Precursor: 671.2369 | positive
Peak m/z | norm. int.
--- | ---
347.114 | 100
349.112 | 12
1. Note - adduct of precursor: [2M+Na]+
2. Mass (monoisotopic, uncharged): 324.1241
3. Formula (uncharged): C16H21ClN2O3
4. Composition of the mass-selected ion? C32H42Cl2N4NaO6+
5. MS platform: Bruker timsTOF Pro 2
6. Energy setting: 40 eV
7. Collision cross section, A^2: 260.6
